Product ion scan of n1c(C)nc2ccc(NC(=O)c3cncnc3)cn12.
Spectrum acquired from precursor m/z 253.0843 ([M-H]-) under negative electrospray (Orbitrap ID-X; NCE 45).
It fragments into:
79.0297/100, 173.0462/39, 147.0670/15, 41.9981/9, 122.0355/6, 77.0140/5, 253.0838/4, 123.0195/3, 130.0167/2
